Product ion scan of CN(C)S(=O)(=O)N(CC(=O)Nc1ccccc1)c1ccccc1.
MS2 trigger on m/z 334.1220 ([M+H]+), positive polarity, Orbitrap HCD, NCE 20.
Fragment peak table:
{(106.065,999) C7H8N+, (289.065,159) C14H13N2O3S+, (226.111,145) C14H14N2O+, (213.070,97) C9H13N2O2S+, (149.107,80), (46.065,74) C2H8N+, (225.103,42) C14H13N2O+}
